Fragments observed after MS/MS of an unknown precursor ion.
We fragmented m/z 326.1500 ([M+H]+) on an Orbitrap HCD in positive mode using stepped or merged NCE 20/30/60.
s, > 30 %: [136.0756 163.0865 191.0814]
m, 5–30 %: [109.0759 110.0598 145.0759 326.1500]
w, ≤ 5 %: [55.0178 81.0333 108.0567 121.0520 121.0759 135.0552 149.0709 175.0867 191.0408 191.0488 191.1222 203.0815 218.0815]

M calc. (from [M+H]+): 326.1500 - 1.0073 = 325.1427 Da
Against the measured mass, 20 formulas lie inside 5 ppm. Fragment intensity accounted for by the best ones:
C18H19N3O3 +0.3 ppm, 99%
C13H20ClN7O +2.9 ppm, 99%
C15H20FN3O4 -3.3 ppm, 99%
C12H20N7O2P +3.4 ppm, 99%
Tie-break: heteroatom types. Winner C18H19N3O3 (+0.3 ppm, RDBE 11); runner-up C13H20ClN7O needs more element kinds.
Given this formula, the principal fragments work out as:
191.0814 C10H11N2O2+, loss of C8H9NO
163.0865 C9H11N2O+, loss of C9H9NO2
145.0759 C9H9N2+, loss of C9H11NO3
136.0756 C8H10NO+, loss of C10H10N2O2
109.0759 C6H9N2+, loss of C12H11NO3
Candidate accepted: COc1ccc(N2CC(C(=O)Nc3cc(C)ccn3)CC2=O)cc1, C18H19N3O3.
Can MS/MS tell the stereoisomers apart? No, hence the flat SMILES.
